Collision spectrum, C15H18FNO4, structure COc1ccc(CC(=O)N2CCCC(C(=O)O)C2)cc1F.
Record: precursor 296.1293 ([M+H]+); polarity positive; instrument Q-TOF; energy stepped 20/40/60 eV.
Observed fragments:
296.1297 55 C15H19FNO4+
278.1192 25 C15H17FNO3+
250.1249 16 C14H17FNO2+
139.0560 100 C8H8FO+
130.0871 40 C6H12NO2+
124.0326 2 C7H5FO+
112.0764 41 C6H10NO+
109.0456 3 C7H6F+
105.0346 7
96.0379 5 C6H5F+
84.0817 30 C5H10N+
77.0397 7
